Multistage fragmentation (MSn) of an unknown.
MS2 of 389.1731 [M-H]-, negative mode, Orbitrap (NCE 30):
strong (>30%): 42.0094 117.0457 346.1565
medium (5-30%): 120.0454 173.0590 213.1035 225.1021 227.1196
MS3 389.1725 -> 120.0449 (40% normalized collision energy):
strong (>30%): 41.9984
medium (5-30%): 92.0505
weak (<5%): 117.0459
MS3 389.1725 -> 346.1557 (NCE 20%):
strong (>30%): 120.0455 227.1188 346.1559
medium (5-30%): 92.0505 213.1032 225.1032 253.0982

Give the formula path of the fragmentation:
C21H21N6O2- -(C14H15N5O)-> C7H6NO-
formula	C21H22N6O2
smiles	O=C(NCc1nnnn1-c1ccccc1)C1CCCCN1C(=O)c1ccccc1
